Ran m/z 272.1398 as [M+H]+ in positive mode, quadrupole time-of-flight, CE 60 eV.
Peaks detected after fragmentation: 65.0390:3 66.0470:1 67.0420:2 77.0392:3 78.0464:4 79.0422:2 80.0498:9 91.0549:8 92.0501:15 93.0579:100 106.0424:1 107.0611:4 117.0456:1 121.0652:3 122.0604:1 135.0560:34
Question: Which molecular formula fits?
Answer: C15H17N3O2
Question: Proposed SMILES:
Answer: COc1cccc(CNC(=O)NCc2cccnc2)c1
Question: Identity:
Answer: 3-[(3-methoxyphenyl)methyl]-1-[(pyridin-3-yl)methyl]urea
